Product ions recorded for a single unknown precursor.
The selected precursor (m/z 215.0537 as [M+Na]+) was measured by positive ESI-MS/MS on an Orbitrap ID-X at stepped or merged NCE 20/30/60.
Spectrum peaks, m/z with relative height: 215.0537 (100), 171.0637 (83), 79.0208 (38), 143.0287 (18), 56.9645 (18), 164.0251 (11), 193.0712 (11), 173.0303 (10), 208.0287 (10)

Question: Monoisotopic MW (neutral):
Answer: 192.0647
Question: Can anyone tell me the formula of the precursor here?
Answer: C8H8N4NaO2+
Question: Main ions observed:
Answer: 171.0637 C7H8N4Na+
Question: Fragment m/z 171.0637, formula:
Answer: C7H8N4Na+
Question: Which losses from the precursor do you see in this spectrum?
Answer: CO2 (carbon dioxide) to 171.0637
Question: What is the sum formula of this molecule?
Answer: C8H8N4O2
Question: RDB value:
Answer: 7
Question: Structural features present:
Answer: carboxylic acid; imidazole; pyrazole
Question: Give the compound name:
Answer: 1-(1-methyl-1H-pyrazol-3-yl)-1H-imidazole-4-carboxylic acid
Question: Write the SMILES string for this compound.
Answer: Cn1ccc(-n2cnc(C(=O)O)c2)n1
